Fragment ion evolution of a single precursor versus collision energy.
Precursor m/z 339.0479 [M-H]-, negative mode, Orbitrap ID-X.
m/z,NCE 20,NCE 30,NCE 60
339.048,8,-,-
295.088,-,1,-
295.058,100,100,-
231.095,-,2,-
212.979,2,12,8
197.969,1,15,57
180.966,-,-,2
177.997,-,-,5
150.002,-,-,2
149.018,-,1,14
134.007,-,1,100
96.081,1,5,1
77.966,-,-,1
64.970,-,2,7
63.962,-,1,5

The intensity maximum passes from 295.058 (C13H15N2O2S2-) at low energy to 134.007 (C7H4NS-) at high energy.
fragments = 295.058 C13H15N2O2S2-; 212.979 C7H5N2O2S2-; 197.969 C7H4NO2S2-; 134.007 C7H4NS-
formula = C14H16N2O4S2
smiles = CCC1C(C(=O)O)CCN1S(=O)(=O)c1cnc2ccsc2c1
